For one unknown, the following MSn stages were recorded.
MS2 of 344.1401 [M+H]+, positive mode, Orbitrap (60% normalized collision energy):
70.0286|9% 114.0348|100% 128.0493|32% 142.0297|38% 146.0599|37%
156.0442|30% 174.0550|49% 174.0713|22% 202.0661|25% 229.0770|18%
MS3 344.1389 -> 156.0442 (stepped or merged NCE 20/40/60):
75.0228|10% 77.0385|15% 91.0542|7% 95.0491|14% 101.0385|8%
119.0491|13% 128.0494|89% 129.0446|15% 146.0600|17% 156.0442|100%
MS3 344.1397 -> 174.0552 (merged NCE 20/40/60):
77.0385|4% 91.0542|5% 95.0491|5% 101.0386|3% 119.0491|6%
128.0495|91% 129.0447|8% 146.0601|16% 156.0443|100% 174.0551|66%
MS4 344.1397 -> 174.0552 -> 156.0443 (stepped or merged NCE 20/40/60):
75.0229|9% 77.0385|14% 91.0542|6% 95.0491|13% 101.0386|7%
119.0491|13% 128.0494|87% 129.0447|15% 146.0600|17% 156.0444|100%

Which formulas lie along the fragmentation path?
C18H19FN3O3+ -(C8H13FN2O2)-> C10H6NO+
C18H19FN3O3+ -(C8H11FN2O)-> C10H8NO2+ -(H2O)-> C10H6NO+
Q: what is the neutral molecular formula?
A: C18H18FN3O3
Q: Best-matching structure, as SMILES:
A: Cc1ccc(NC(=O)c2ccc(F)cn2)cc1C(=O)N1CCOCC1
Q: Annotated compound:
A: 5-fluoro-N-[4-methyl-3-(morpholine-4-carbonyl)phenyl]pyridine-2-carboxamide
